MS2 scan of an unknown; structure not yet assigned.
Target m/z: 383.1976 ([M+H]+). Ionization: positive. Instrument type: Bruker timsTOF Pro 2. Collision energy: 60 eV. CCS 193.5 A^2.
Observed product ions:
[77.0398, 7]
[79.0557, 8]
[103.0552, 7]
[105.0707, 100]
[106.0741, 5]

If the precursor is [M+H]+, then M = 383.1976 - 1.0073 = 382.1903 Da.
Mass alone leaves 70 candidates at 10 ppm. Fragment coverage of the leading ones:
C19H27FN2O5 -0.2 ppm, 100%
C15H26N8O2S +1.0 ppm, 100%
C22H26N2O4 +2.8 ppm, 100%
C16H28F2N2O6 -3.2 ppm, 100%
Equal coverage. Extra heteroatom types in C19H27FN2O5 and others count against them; C22H26N2O4 stands (+2.8 ppm, RDBE 11).
The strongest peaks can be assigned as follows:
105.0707 C8H9+, loss of C14H18N2O4
103.0552 C8H7+, loss of C14H20N2O4
79.0557 C6H7+, loss of C16H20N2O4
77.0398 C6H5+, loss of C16H22N2O4; phenyl
Substructures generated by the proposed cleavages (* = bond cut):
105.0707 *Cc1cccc(C)c1
103.0552 *Cc1cccc(C)c1
79.0557 *c1cccc(*)c1
77.0398 *c1cccc(*)c1
Note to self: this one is c1ccc(Cn2cccc(C(=O)N3CCCC(CCC(=O)O)C3)c2=O)cc1C, C22H26N2O4.
